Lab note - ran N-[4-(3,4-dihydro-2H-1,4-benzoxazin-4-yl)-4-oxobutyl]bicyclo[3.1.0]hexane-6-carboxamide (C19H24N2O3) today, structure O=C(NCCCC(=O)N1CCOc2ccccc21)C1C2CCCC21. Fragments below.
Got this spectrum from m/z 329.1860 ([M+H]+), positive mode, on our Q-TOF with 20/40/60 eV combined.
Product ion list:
77.0388 3 / 79.0546 17 / 81.0702 30 / 109.0657 100 / 134.0607 3 / 136.0766 2 / 194.1182 9 / 203.1186 4 / 204.1023 7 / 329.1859 7
